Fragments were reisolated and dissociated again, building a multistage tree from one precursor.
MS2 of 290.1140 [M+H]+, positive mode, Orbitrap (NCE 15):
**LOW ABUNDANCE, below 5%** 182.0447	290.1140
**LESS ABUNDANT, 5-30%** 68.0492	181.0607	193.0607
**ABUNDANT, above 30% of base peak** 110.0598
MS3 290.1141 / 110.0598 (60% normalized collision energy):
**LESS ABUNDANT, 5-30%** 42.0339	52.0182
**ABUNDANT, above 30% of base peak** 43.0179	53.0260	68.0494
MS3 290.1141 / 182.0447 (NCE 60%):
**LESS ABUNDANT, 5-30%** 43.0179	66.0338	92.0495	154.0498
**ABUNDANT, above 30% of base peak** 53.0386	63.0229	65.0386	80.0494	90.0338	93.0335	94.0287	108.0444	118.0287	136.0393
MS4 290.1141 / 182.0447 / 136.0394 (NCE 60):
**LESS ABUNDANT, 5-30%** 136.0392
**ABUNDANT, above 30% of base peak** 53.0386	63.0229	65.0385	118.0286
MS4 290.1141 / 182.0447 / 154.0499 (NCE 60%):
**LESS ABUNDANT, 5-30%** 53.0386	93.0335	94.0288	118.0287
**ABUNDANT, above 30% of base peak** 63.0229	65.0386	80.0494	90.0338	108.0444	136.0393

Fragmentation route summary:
C14H16N3O4+, minus C8H8N2O3 gives C6H8NO+
FORMULA	C14H15N3O4
SMILES	Cc1nc(C(=O)NCc2c(C)noc2C)ccc1C(=O)O
